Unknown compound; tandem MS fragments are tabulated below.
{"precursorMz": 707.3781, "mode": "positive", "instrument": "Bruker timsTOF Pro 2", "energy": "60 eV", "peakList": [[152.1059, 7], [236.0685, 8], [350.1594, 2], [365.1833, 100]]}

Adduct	[2M+Na]+
Formula	C20H26N2O3
Groups	methoxy; urea; benzene ring; piperidine
Smiles	COc1ccc2ccccc2c1CNC(=O)N1CCC(OC)CC1C
